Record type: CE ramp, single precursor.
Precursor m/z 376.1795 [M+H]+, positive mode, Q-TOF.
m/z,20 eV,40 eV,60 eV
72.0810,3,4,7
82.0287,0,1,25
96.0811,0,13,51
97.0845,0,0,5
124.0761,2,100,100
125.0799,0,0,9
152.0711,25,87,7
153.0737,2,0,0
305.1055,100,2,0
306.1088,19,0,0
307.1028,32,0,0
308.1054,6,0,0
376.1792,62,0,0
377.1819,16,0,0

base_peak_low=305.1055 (C16H18ClN2O2+); base_peak_high=124.0761 (C7H10NO+)
1. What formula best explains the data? C20H26ClN3O2
2. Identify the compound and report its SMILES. Cc1nc(C(C)C)oc1C(=O)NCC(c1ccccc1Cl)N1CCCC1
